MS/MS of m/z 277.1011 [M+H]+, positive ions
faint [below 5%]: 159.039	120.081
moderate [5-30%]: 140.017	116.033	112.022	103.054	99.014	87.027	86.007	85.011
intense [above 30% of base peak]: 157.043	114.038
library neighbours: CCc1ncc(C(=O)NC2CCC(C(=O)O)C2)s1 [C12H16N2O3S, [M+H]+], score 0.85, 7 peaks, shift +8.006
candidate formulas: C9H19F2O5P (0.0 ppm), C14H16N2O2S (+2.1 ppm), C9H11F3N6O (-3.0 ppm), C11H14F2N2O4 (+6.0 ppm), C16H17ClO2 (+7.7 ppm); 35 CHNOPSFCl formulas within 10 ppm
formula: C14H16N2O2S
fragments: 157.043 C6H9N2OS+; 114.038 C5H8NS+; 99.014 C4H5NS+
smiles: CCc1ncsc1C(=O)NC(CO)c1ccccc1
name: 4-ethyl-N-(2-hydroxy-1-phenylethyl)-1,3-thiazole-5-carboxamide
instrument: Bruker timsTOF Pro 2
collision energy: 40 eV
ccs: 168.0
